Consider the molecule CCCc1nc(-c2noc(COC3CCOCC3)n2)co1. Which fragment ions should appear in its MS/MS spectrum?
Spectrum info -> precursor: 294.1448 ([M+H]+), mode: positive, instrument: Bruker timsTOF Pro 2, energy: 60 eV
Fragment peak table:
83.025[100]
123.043[47]
67.055[45]
152.082[16]
110.035[14]
83.049[14]
85.066[11]
65.040[10]
124.025[8]
108.033[8]
94.040[5]
81.045[5]
